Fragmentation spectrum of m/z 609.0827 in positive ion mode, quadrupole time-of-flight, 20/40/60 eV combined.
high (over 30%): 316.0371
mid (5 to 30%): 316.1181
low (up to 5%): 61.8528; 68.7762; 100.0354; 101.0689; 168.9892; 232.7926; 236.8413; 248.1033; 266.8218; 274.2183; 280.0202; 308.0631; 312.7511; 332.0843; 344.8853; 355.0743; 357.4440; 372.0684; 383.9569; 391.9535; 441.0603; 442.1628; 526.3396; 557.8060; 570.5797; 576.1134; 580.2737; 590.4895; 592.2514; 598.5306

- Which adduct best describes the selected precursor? [2M+Na]+
- what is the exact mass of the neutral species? 293.0470
- Chemical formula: C12H11N3O4S
- Compound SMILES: O=C(O)c1ccc2c(c1)CCN2S(=O)(=O)c1cnc[nH]1
- Proper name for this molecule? 1-(1H-imidazole-4-sulfonyl)-2,3-dihydro-1H-indole-5-carboxylic acid
